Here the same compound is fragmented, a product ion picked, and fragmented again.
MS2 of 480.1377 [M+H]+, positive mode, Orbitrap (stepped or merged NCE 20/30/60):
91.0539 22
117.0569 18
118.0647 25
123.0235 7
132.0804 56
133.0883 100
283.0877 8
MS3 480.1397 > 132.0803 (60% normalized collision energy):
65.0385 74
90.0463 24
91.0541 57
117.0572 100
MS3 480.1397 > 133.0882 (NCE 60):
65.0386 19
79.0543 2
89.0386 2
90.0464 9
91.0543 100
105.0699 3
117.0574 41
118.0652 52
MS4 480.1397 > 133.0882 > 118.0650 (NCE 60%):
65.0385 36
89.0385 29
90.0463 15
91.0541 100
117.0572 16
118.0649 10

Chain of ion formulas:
C25H23FN3O4S+ -(C16H13FN2O4S)-> C9H10N+
C25H23FN3O4S+ -(C16H12FN2O4S)-> C9H11N+ -(CH3)-> C8H8N+
formula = C25H22FN3O4S
smiles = CC1Cc2ccccc2N1S(=O)(=O)c1ccc(F)c(C(=O)Nc2ccc3c(c2)CCC(=O)N3)c1
